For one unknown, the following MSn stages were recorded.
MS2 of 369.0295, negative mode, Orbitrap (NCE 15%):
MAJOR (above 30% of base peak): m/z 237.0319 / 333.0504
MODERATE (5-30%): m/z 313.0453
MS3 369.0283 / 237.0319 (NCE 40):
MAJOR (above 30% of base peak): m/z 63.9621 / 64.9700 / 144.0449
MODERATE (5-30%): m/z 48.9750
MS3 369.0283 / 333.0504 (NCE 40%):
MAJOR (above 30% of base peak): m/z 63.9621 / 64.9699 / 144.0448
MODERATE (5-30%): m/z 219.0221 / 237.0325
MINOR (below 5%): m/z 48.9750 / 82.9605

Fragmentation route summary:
C13H13ClF3N2O3S-, minus ClH gives C13H12F3N2O3S-
ADDUCT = [M+Cl]-
FORMULA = C13H13F3N2O3S
SMILES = O=S(=O)(CCC(F)(F)F)NCc1cncc(-c2ccco2)c1
